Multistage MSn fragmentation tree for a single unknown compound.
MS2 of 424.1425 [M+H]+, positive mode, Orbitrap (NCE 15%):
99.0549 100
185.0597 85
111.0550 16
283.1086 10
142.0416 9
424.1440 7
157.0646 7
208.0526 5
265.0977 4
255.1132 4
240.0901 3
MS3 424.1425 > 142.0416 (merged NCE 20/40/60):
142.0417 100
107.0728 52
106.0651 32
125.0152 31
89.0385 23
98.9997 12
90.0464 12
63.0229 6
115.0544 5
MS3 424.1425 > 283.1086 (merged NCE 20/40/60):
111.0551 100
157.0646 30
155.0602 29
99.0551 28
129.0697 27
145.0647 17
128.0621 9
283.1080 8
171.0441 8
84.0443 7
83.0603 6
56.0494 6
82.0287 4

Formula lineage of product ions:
C23H23ClN3O3+ -(C16H14N2O3)-> C7H9ClN+
C23H23ClN3O3+ -(C7H8ClN)-> C16H15N2O3+
formula: C23H22ClN3O3
smiles: CC(CC(=O)Nc1cccc(Cl)c1C)=NNC(=O)COc1ccc2ccccc2c1
